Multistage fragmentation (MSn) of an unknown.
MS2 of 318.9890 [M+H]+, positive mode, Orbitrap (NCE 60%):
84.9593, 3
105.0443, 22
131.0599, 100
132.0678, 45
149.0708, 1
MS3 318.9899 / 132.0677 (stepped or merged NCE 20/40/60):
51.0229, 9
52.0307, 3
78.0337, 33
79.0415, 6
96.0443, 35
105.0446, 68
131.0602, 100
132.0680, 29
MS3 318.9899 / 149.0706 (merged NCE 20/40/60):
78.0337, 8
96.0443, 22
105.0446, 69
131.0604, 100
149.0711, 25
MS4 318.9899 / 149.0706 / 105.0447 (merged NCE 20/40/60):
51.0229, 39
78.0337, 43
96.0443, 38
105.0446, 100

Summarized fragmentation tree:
C14H12BrN2S+, minus C6H4BrS gives C8H8N2+
1. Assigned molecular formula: C14H11BrN2S
2. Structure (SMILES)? Brc1ccc(SCc2cn3ccccc3n2)cc1
